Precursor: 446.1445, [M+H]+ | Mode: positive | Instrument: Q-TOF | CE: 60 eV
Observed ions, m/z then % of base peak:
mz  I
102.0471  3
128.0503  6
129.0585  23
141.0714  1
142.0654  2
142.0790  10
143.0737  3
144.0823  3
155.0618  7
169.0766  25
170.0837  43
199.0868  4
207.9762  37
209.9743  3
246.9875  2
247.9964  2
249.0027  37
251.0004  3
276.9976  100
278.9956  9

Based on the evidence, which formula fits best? C22H28BrN3O2. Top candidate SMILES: Cc1nn(-c2ccc(C(=O)N3CCC(OC4CCCC4)CC3)cc2)c(C)c1Br.
